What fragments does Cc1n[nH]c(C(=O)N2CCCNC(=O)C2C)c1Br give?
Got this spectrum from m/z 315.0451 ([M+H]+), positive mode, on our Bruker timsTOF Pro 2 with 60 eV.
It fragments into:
186.9509 100
185.9665 16
106.0401 10
131.9454 8
107.0479 4
80.0266 3
117.9274 3
130.9486 2
